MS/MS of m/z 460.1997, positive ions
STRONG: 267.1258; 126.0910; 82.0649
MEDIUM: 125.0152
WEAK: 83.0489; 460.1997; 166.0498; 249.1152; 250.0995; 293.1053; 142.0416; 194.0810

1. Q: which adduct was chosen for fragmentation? [M+H]+
2. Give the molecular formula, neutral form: C24H30ClN3O4
3. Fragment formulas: 267.1258 C14H20ClN2O+; 126.0910 C7H12NO+; 125.0152 C7H6Cl+; 83.0489 C5H7O+; 82.0649 C5H8N+
4. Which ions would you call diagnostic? 125.0152 = chlorobenzyl
5. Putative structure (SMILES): CCOC(=O)c1c(C)[nH]c(C(=O)N2CCC(CC(=O)NCc3ccccc3Cl)CC2)c1C
6. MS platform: Orbitrap ID-X
7. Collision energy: stepped or merged NCE 15/20/60
